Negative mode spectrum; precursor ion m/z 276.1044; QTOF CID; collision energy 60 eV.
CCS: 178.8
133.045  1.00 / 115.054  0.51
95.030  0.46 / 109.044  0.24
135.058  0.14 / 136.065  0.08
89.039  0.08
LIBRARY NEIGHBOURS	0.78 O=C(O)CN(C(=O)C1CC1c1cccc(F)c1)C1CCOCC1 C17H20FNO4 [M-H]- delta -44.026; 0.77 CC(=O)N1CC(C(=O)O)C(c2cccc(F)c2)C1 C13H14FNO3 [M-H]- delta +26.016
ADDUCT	[M-H]-
FORMULA	C15H16FNO3
PRECURSOR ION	C15H15FNO3-
FRAGMENTS	133.045 C9H6F-; 115.054 C9H7-; 109.044 C7H6F-; 95.030 C6H4F-; 89.039 C7H5-
GROUPS	carboxylic acid, amide, benzene ring, pyrrolidine, aryl fluoride
SMILES	O=C(O)C1CCN(C(=O)C2CC2c2cccc(F)c2)C1
NAME	1-[2-(3-fluorophenyl)cyclopropanecarbonyl]pyrrolidine-3-carboxylic acid
